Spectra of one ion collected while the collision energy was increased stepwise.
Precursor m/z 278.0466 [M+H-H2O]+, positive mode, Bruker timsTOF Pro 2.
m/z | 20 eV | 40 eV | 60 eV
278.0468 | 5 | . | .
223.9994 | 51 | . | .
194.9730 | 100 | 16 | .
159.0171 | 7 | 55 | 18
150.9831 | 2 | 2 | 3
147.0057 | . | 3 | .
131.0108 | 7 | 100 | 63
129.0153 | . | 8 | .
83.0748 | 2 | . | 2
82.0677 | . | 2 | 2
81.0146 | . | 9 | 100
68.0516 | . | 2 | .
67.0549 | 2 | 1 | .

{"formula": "C11H12F3NO3S", "smiles": "O=S(=O)(NCC(O)C1CC1)c1cc(F)c(F)c(F)c1"}
